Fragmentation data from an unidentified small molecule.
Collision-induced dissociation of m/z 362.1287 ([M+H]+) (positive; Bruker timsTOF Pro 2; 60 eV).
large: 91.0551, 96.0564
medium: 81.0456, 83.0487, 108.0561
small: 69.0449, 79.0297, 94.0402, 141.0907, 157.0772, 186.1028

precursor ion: C16H20N5O3S+
fragments: 108.0561 C5H6N3+, 96.0564 C4H6N3+, 91.0551 C7H7+, 81.0456 C4H5N2+
formula: C16H19N5O3S
groups: methoxy; aniline nitrogen; sulfonamide; benzene ring; pyrazole
smiles: COCCn1ccc(NS(=O)(=O)c2cnn(Cc3ccccc3)c2)n1
